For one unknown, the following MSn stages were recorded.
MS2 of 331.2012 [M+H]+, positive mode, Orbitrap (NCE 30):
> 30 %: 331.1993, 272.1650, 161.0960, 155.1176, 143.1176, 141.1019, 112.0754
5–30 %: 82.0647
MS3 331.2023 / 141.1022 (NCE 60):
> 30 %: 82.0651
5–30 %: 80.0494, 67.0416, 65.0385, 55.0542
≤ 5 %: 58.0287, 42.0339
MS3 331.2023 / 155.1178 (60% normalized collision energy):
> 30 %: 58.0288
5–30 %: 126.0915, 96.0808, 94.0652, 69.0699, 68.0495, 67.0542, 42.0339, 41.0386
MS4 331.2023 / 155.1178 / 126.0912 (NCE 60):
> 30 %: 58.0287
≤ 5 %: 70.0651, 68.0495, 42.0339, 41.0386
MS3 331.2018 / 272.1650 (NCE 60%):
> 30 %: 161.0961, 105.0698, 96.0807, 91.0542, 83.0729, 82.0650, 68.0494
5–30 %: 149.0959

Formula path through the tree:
C19H27N2O3+, minus C12H14O2 gives C7H13N2O+
C19H27N2O3+, minus C11H12O2 gives C8H15N2O+, minus CH3N gives C7H12NO+
C19H27N2O3+, minus C2H5NO gives C17H22NO2+
formula	C19H26N2O3
smiles	CNC(=O)C1CCN(C(=O)COc2ccc3c(c2)CCCC3)CC1
